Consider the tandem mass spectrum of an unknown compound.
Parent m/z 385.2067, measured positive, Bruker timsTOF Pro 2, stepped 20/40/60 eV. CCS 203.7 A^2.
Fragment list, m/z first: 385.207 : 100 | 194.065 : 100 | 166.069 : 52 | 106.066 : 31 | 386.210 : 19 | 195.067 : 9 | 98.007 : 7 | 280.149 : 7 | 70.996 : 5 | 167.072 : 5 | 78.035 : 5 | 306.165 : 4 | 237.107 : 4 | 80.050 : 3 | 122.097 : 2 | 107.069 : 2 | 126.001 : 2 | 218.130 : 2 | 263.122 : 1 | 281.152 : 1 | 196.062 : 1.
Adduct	[M+H]+
Neutral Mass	384.1984
Fragments	194.065 C10H12NOS+, 166.069 C9H12NS+, 106.066 C7H8N+
Formula	C21H28N4OS
Rdbe	10
Groups	amide; tertiary amine; pyridine; piperazine; thiazole
Smiles	Cc1nc(C2CCCC2)sc1C(=O)N1CCN(C(C)c2ccccn2)CC1
